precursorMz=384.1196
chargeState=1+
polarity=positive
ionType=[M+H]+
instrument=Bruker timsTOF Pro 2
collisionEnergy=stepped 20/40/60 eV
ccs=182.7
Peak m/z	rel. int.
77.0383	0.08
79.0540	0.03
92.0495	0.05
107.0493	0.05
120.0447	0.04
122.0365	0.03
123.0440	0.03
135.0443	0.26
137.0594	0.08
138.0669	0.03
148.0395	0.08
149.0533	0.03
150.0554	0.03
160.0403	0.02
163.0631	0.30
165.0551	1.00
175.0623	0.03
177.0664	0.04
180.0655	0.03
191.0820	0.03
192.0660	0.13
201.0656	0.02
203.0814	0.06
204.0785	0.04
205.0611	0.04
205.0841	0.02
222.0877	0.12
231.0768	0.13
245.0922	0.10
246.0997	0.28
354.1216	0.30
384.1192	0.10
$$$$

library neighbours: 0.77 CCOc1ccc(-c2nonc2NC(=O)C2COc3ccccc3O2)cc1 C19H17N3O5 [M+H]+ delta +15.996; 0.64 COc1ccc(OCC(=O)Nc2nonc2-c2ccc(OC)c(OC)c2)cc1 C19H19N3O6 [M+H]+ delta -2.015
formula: C19H17N3O6
fragments: 222.0877 C10H12N3O3+; 165.0551 C9H9O3+; 163.0631 C9H9NO2+; 148.0395 C8H6NO2+; 137.0594 C8H9O2+; 135.0443 C8H7O2+; 107.0493 C7H7O+; 77.0383 C6H5+
diagnostic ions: 77.0383 = phenyl
groups: amide, methoxy, benzene ring
smiles: c1(NC(=O)C2COc3ccccc3O2)nonc1-c1ccc(OC)c(OC)c1
